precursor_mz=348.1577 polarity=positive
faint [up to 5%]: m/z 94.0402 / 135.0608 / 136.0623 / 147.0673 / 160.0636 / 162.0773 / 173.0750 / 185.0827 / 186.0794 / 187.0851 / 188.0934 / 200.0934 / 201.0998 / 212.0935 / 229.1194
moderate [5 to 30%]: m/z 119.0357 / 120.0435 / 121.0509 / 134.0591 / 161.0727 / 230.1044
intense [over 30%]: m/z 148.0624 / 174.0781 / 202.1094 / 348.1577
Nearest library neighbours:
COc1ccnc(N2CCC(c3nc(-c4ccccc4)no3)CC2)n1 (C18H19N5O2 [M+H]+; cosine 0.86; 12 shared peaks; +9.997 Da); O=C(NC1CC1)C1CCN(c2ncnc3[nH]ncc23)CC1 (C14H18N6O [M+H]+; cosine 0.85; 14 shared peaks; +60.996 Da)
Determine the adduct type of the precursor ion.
[M+H]+
Monoisotopic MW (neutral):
347.1495
Formula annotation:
C18H17N7O
Diagnostic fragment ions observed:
136.0623 = protonated adenine
Detected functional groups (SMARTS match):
benzene ring, piperidine, imidazole, pyrimidine
Any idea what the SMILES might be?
c1(-c2noc(C3CCN(c4ncnc5nc[nH]c45)CC3)n2)ccccc1
Instrument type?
Bruker timsTOF Pro 2
Energy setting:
20/40/60 eV combined
Collision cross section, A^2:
175.9
